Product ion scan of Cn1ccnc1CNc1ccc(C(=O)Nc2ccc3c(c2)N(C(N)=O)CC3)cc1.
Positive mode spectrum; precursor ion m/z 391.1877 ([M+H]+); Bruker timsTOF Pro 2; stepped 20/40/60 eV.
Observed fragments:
m/z 92.050 (7) [C6H6N+] 95.061 (100) [C5H7N2+] 120.045 (53) [C7H6NO+] 147.092 (3) [C9H11N2+] 188.119 (2) [C11H14N3+] 214.098 (7) [C12H12N3O+] 229.145 (11) 272.151 (10) 330.172 (5) [C20H20N5+] 348.183 (52) [C20H22N5O+] 373.178 (4) [C21H21N6O+] 391.188 (37) [C21H23N6O2+]
Ion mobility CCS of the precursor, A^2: 189.4
